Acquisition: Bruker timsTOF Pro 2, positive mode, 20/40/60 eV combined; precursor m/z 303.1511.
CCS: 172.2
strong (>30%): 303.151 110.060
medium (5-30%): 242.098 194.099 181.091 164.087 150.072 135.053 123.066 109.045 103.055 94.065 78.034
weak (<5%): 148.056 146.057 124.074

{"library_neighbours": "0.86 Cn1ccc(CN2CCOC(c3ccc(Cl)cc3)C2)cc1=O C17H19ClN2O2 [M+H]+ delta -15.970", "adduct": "[M+H]+", "formula": "C17H19FN2O2", "smiles": "Cn1ccc(CN2CCOC(c3ccc(F)cc3)C2)cc1=O"}
